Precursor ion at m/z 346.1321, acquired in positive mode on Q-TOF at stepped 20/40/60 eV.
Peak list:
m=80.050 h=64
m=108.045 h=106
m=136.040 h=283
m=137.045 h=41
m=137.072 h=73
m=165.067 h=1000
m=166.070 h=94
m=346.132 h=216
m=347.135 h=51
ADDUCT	[M+H]+
NEUTRAL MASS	345.1244
PRECURSOR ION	C18H21ClN3O2+
FRAGMENTS	165.067 C8H9N2O2+, 137.072 C7H9N2O+, 136.040 C7H6NO2+, 108.045 C6H6NO+, 80.050 C5H6N+
FORMULA	C18H20ClN3O2
RDBE	10
GROUPS	amide; benzene ring; aryl chloride
SMILES	Cc1nn(C)c(=O)c(C(=O)N2CC(C)(C)c3c(Cl)cccc32)c1C
